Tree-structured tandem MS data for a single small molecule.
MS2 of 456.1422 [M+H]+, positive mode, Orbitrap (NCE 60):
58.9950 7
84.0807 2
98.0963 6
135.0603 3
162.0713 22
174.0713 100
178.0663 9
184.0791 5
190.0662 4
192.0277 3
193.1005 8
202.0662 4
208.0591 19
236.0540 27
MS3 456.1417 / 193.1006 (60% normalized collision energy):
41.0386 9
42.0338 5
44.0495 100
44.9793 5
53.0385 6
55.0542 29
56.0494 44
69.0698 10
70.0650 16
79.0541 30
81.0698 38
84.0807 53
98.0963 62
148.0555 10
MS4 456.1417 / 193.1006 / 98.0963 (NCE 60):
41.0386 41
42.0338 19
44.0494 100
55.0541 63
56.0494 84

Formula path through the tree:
C20H27FN3O4S2+, minus C13H10FNO2S gives C7H17N2O2S+, minus CH5NO2S gives C6H12N+
Question: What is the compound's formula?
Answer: C20H26FN3O4S2
Question: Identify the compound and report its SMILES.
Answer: CS(=O)(=O)NCC1CCCCN1C(=O)C1CSC2(c3ccc(F)cc3)CCC(=O)N12
